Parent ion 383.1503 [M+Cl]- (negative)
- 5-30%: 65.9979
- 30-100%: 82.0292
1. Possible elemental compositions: C18H20N8 (-0.6 ppm), C15H29N2O5P (-1.5 ppm), C9H26ClFN8O3 (+2.5 ppm); 17 CHNOPSFCl formulas within 5 ppm
2. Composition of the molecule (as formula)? C18H20N8
3. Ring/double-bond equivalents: 13
4. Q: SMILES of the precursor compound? c1cn(-c2cc(N3CCN(c4cc(C5CC5)ncn4)CC3)ncn2)cn1
5. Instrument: Orbitrap ID-X
6. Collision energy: NCE 60%
